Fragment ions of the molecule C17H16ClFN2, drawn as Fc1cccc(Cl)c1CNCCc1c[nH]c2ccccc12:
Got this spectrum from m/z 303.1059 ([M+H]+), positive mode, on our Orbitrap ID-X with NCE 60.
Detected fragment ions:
mzs: [115.0539,117.0694,132.0803,143.0054,143.0725,144.0803,145.0644,155.0597]
intensities: [2.9,14.1,5.6,49.5,9.1,100.0,2.2,3.6]
ann: ["C9H7+",null,"C9H10N+","C7H5ClF+","C10H9N+","C10H10N+",null,null]
